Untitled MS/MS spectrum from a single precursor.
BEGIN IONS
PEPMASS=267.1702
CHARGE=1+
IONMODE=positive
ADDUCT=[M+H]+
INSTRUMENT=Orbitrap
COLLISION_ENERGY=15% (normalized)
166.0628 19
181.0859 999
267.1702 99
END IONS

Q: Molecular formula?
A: C14H22N2O3
Q: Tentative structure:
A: COc1ccc(CN2CCNCC2)c(OC)c1OC
Q: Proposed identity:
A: Trimetazidine
